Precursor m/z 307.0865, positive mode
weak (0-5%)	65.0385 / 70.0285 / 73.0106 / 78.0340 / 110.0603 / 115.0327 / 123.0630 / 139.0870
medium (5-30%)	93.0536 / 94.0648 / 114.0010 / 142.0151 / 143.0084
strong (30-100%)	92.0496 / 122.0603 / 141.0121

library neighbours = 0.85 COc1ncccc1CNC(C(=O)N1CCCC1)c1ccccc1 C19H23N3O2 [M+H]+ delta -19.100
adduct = [M+H]+
formula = C13H14N4O3S
fragments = 141.0121 C5H5N2OS+; 139.0870 C7H11N2O+; 122.0603 C7H8NO+; 115.0327 C4H7N2S+; 94.0648 C6H8N+; 92.0496 C6H6N+
smiles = COc1ncccc1CNC(=O)C(=O)Nc1nc(C)cs1
instrument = Bruker timsTOF Pro 2
collision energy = 40 eV
ccs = 174.9
